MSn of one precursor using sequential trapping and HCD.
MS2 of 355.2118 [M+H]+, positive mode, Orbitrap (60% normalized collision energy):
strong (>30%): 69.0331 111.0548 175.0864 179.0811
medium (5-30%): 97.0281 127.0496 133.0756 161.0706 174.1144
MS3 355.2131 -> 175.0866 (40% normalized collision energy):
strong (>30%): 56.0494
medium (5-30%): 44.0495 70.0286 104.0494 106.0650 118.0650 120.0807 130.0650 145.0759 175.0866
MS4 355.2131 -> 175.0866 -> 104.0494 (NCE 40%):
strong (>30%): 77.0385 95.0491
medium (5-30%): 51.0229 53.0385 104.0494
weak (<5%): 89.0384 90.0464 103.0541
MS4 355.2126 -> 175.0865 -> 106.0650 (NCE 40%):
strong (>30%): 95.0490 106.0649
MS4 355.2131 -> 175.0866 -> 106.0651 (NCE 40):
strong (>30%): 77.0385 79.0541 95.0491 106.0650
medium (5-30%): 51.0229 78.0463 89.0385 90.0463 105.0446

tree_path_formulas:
C20H27N4O2+ -(C10H16N2O)-> C10H11N2O+ -(C3H5NO)-> C7H6N+
C20H27N4O2+ -(C10H16N2O)-> C10H11N2O+ -(C3H3NO)-> C7H8N+
C20H27N4O2+ -(C10H16N2O)-> C10H11N2O+ -(C3H3NO)-> C7H8N+
{"formula": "C20H26N4O2", "smiles": "Cn1ccnc1C1OCCC1C(=O)N1CCCN(c2ccccc2)CC1"}
